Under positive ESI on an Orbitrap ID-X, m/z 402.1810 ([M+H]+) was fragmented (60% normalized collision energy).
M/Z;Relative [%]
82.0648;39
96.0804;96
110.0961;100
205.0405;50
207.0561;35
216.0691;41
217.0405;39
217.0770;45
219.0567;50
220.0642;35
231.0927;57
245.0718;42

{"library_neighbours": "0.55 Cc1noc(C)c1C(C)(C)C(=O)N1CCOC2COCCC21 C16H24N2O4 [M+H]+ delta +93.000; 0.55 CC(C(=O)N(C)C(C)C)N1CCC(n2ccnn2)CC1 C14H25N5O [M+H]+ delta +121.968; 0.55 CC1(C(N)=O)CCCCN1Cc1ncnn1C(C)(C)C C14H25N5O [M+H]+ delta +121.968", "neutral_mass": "401.1751", "formula": "C21H24FN3O4", "precursor_ion": "C21H25FN3O4+", "class": "Quinoline carboxylic acids", "groups": "carboxylic acid; methoxy; secondary amine; aniline nitrogen; benzene ring; pyridine; piperidine", "name": "Moxifloxacin", "smiles": "COc1c(N2CC3CCCNC3C2)c(F)cc2c(=O)c(C(=O)O)cn(C3CC3)c12"}
